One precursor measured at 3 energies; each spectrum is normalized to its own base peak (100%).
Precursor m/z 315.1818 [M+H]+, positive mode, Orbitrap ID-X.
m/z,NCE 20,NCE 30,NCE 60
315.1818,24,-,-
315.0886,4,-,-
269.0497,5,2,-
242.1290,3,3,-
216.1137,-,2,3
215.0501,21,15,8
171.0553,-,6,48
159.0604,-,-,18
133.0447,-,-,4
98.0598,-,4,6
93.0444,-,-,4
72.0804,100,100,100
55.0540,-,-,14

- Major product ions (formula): 171.0553 C10H7N2O+, 72.0804 C4H10N+, 55.0540 C4H7+
- Neutral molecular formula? C17H22N4O2
- Write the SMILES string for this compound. C1CCN(C(=O)Nc2ccc3c(ccn3CC(=O)N(C)C)c2)C1
